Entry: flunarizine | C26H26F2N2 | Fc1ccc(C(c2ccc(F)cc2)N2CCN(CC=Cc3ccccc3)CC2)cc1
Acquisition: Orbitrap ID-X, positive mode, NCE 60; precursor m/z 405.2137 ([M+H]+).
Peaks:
{117.0699, 3} [C9H9+] {183.0605, 100} [C13H8F+] {201.0511, 21} [C13H7F2+] {202.0590, 4} [C13H8F2+] {203.0668, 81} [C13H9F2+]
